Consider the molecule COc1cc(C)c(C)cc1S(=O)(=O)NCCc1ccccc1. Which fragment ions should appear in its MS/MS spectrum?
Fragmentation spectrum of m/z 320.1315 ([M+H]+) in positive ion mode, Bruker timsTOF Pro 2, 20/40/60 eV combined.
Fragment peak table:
```text
1) 77.039;18 "C6H5+"
2) 79.054;20 "C6H7+"
3) 91.054;16 "C7H7+"
4) 103.055;13 "C8H7+"
5) 105.070;100 "C8H9+"
6) 107.086;7 "C8H11+"
7) 120.057;4 "C8H8O+"
8) 120.081;2 "C8H10N+"
9) 123.081;4 "C8H11O+"
10) 135.081;5 "C9H11O+"
11) 151.076;8
12) 199.043;34 "C9H11O3S+"
13) 201.041;2
14) 320.131;3 "C17H22NO3S+"
```
Ion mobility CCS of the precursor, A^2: 171.8
